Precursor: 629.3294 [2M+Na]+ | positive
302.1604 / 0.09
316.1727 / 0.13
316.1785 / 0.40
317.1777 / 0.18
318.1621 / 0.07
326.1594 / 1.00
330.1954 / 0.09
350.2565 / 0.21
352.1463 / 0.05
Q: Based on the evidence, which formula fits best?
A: C15H21N5O2
Q: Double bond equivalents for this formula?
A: 8
Q: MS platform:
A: Bruker timsTOF Pro 2
Q: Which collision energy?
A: 20 eV
Q: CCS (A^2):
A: 243.1
